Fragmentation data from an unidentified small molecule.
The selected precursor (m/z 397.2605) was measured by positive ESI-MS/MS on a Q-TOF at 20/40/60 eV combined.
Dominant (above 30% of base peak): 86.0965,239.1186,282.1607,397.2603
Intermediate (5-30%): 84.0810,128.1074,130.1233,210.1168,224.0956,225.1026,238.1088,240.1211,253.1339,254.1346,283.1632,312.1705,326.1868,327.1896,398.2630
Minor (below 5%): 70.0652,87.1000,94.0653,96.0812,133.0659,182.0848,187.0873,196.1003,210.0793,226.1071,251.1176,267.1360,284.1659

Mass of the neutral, [M+H]+ basis: 397.2605 - 1.0073 = 396.2532 Da
Even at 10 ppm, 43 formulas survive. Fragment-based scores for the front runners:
C14H34FN8O2P +1.5 ppm, 70%
C23H32N4O2 +1.8 ppm, 80%
C13H30F2N10O2 +2.8 ppm, 78%
C18H33ClN8 +3.9 ppm, 70%
Coverage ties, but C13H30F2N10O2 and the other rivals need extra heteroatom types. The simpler C23H32N4O2 is right (+1.8 ppm; RDBE 10).
Consistent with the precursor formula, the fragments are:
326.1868 C19H24N3O2+, loss of C4H9N
282.1607 C17H20N3O+, loss of C6H13NO
253.1339 C16H17N2O+, loss of C7H16N2O
239.1186 C15H15N2O+, loss of C8H18N2O
130.1233 C7H16NO+, loss of C16H17N3O
86.0965 C5H12N+, loss of C18H21N3O2
84.0810 C5H10N+, loss of C18H23N3O2; tetrahydropyridinium (piperidine type)
On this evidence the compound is 1-[cyclopropyl(methyl)amino]-3-{4-[4-(4-methoxyphenyl)pyrimidin-2-yl]piperidin-1-yl}propan-2-ol (C23H32N4O2), SMILES COc1ccc(-c2ccnc(C3CCN(CC(O)CN(C)C4CC4)CC3)n2)cc1.
